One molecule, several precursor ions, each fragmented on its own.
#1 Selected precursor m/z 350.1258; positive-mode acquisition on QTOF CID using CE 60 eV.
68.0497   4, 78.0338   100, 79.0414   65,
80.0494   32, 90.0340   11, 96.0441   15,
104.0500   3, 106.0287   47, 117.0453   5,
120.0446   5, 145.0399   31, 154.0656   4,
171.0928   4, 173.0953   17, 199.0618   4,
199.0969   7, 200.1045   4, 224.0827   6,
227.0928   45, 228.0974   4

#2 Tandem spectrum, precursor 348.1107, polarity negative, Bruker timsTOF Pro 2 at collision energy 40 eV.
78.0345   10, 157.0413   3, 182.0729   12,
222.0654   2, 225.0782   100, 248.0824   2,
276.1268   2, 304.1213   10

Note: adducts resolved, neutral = 349.1185 from 350.1258 as [M+H]+; 349.1180 from 348.1107 as [M-H]-.
{"formula": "C18H15N5O3", "fragments": "from the [M+H]+ precursor, 227.0928 C12H11N4O+, 106.0287 C6H4NO+, 80.0494 C5H6N+, 79.0414 C5H5N+, 78.0338 C5H4N+", "name": "4-{[3-(3-cyclopropyl-1H-1,2,4-triazol-5-yl)phenyl]carbamoyl}pyridine-2-carboxylic acid", "smiles": "O=C(Nc1cccc(-c2nc(C3CC3)n[nH]2)c1)c1ccnc(C(=O)O)c1"}
